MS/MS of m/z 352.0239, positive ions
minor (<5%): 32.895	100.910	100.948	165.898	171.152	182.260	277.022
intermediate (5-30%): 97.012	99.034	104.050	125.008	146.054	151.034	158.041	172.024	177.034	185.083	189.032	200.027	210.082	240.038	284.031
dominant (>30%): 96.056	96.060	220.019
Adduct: [M+H]+
Candidate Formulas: C11H11F2N3O4S2 (+2.0 ppm), C9H15ClFNO8S (-7.0 ppm), C15H3F2N7S (+7.8 ppm), C11H8F3N3O5S (+8.4 ppm); 123 CHNOPSFCl formulas within 10 ppm
Formula: C11H11F2N3O4S2
Precursor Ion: C11H12F2N3O4S2+
Smiles: Cc1sc(C(=O)O)cc1S(=O)(=O)Nc1ccn(CC(F)F)n1
Name: 4-{[1-(2,2-difluoroethyl)-1H-pyrazol-3-yl]sulfamoyl}-5-methylthiophene-2-carboxylic acid
Instrument: Bruker timsTOF Pro 2
Collision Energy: 60 eV
Ccs: 173.1
